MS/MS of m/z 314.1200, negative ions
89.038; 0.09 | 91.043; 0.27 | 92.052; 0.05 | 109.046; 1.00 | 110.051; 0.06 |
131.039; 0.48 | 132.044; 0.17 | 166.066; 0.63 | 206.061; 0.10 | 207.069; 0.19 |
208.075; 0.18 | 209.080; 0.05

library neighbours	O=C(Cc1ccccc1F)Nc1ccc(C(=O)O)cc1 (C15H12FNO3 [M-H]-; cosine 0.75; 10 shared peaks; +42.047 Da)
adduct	[M-H]-
candidate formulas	C18H18FNO3 (+0.6 ppm), C9H21N3O9 (-1.6 ppm), C12H20F3NO5 (-6.6 ppm); 43 CHNOPSFCl formulas within 10 ppm
formula	C18H18FNO3
fragments	207.069 C14H9NO-; 206.061 C14H8NO-; 109.046 C7H6F-; 89.038 C7H5-
rdbe	10
smiles	CC(C)OC(=O)c1ccc(NC(=O)Cc2ccccc2F)cc1
instrument	Bruker timsTOF Pro 2
collision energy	60 eV
ccs	183.9
